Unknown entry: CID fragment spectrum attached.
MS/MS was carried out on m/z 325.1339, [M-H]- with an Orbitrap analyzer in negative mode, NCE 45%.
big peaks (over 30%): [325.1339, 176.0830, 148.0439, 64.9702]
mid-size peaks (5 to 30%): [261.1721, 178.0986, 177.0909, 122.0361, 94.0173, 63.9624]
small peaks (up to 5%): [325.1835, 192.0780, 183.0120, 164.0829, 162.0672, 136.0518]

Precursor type [M-H]-; M(neutral) = 325.1339 + 1.0073 = 326.1412 Da.
Within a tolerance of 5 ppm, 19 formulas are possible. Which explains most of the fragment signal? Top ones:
C14H22N4O3S -0.3 ppm, 100%
C12H16F2N8O -1.0 ppm, 75%
C14H20ClFN6 -3.1 ppm, 74%
A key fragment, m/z 64.9702, matches HO2S- derived from C14H22N4O3S and has no counterpart in C12H16F2N8O.
Preferred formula C14H22N4O3S -- -0.3 ppm, RDBE 6, strongest fragment support.
Candidate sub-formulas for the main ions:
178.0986 C9H12N3O-, loss of C5H9NO2S
176.0830 C9H10N3O-, loss of C5H11NO2S
148.0439 C5H10NO2S-, loss of C9H11N3O
122.0361 C5H4N3O-, loss of C9H17NO2S
94.0173 C4H2N2O-, loss of C10H19N2O2S
64.9702 HO2S-, loss of C14H20N4O
63.9624 O2S-, loss of C14H21N4O
Structural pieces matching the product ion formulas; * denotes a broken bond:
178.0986 *C1CCN(C(=O)c2cn[nH]c2)CC1
176.0830 *C1CCN(C(=O)c2cn[nH]c2)CC1
148.0439 *S(=O)(=O)N1CCCCC1
94.0173 *C(=O)c1cn[nH]c1
The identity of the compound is C1CCCN(S(=O)(=O)C2CCN(C(=O)c3cn[nH]c3)CC2)C1, formula C14H22N4O3S.
